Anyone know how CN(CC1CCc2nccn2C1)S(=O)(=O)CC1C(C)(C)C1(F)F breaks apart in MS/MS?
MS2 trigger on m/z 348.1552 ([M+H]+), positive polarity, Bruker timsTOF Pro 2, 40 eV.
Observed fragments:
82.0534|49 <C4H6N2+>
84.0816|9 <C5H10N+>
95.0611|12
96.0697|11 <C5H8N2+>
107.0610|6
121.0765|100 <C7H9N2+>
122.0841|45 <C7H10N2+>
135.0923|6
136.1005|19
150.1034|22
164.1187|5 <C9H14N3+>
165.1263|9
166.1344|52 <C9H16N3+>
230.0965|10 <C9H16N3O2S+>
298.1588|11 <C14H24N3O2S+>
348.1554|8 <C15H24F2N3O2S+>
